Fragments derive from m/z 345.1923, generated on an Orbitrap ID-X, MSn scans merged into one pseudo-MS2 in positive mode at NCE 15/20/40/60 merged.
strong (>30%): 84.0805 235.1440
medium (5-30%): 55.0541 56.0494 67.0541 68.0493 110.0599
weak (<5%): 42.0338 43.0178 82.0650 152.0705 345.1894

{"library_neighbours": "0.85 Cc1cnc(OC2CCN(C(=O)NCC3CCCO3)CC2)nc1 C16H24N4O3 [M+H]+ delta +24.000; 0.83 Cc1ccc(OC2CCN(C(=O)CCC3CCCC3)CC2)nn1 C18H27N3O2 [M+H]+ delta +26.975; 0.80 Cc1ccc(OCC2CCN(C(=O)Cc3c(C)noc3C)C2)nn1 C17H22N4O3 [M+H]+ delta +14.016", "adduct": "[M+H]+", "neutral_mass": "344.1848", "formula": "C18H24N4O3", "precursor_ion": "C18H25N4O3+", "rdbe": "9", "groups": "amide; piperidine", "smiles": "Cc1ccc(OC2CCCN(C(=O)CCc3c(C)noc3C)C2)nn1"}
